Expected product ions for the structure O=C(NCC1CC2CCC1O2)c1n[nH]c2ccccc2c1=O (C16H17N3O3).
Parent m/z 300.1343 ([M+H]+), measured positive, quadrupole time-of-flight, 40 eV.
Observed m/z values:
moz = [77.0390, 89.0394, 90.0345, 91.0547, 93.0706, 110.0973, 111.0811, 117.0454, 145.0403, 172.0514, 173.0348, 190.0619, 202.0626]
i = [10, 2, 5, 12, 18, 6, 3, 4, 73, 7, 100, 6, 3]
CCS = 168.6
